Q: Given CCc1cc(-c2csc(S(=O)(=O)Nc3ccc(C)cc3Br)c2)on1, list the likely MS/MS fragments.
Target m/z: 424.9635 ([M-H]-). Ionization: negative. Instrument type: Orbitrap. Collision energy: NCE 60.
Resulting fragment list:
strong (>30%): 78.918
medium (5-30%): 182.968 178.032 120.999 150.001 122.990 148.993 82.996 122.006
weak (<5%): 107.991 121.983 177.024
